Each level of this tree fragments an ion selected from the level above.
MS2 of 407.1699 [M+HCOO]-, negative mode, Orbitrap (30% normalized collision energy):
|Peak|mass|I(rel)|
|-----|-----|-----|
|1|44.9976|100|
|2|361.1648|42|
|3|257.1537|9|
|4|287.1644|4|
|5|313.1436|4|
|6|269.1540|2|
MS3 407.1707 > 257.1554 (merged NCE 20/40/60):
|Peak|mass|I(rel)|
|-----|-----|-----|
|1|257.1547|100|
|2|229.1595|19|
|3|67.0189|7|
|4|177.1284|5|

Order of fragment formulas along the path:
C21H27O8- -(C4H6O6)-> C17H21O2-
Q: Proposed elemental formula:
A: C20H26O6
Q: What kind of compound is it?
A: Lipids and lipid-like molecules / Prenol lipids
Q: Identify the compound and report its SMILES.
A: C=C1C(=O)C23CC1CC(O)C2C12COC(O)C1C(C)(C)CCC2OC3=O
Q: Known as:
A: Nodosin
